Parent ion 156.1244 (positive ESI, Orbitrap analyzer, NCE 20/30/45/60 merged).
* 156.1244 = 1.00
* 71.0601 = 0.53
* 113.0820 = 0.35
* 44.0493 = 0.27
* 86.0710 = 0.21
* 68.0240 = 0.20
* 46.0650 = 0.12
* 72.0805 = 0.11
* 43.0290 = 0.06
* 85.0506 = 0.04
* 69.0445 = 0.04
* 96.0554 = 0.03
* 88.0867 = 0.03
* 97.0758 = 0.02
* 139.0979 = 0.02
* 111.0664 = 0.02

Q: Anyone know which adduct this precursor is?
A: [M+H]+
Q: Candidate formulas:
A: C6H13N5 (+0.2 ppm)
Q: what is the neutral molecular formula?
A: C6H13N5
Q: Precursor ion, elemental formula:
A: C6H14N5+
Q: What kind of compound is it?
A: Organoheterocyclic compounds > Triazines > Aminotriazines
Q: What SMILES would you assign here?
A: CC1N=C(N)NC(N(C)C)=N1
Q: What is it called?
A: (2R)-4-N,4-N,2-trimethyl-1,2-dihydro-1,3,5-triazine-4,6-diamine
